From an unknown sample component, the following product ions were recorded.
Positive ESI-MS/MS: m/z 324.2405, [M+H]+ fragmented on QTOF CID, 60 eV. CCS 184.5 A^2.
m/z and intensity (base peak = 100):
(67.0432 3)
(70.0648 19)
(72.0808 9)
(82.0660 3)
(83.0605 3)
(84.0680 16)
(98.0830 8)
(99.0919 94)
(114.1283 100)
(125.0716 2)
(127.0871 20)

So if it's [M+H]+, the molecule itself is 324.2405 - 1.0073 = 323.2332 Da.
Elemental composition C16H29N5O2 (+3.4 ppm, RDBE 5), picked from 9 formulas within 10 ppm.
Main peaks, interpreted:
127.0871 C6H11N2O+, loss of C10H19N3O
114.1283 C7H16N+, loss of C9H14N4O2
99.0919 C5H11N2+, loss of C11H19N3O2
84.0680 C4H8N2+, loss of C12H22N3O2
70.0648 C4H8N+, loss of C12H22N4O2
The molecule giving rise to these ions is CNC(CC(C)(C)C)C(=O)N1CCN(Cc2nc(C)no2)CC1 (C16H29N5O2).
